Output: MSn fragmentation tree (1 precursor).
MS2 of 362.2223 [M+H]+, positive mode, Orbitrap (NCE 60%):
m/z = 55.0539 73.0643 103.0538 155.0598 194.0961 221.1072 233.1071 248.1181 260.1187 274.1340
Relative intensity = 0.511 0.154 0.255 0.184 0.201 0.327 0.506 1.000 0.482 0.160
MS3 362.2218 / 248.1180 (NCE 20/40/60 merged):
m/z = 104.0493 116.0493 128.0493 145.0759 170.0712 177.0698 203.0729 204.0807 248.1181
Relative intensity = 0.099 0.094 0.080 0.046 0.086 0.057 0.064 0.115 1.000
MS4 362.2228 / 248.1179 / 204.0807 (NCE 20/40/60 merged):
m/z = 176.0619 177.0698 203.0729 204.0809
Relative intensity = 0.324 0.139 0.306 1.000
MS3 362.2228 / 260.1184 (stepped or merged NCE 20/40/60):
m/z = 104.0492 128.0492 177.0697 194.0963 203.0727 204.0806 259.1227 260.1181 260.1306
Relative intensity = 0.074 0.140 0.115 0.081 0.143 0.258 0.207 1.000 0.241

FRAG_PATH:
C23H28N3O+, minus C7H14O gives C16H14N3+, minus CH4N2 gives C15H10N+
C23H28N3O+, minus C6H14O gives C17H14N3+
Question: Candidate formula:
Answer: C23H27N3O
Question: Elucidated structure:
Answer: CC(C)N(CCCCO)c1cnc(-c2ccccc2)c(-c2ccccc2)n1
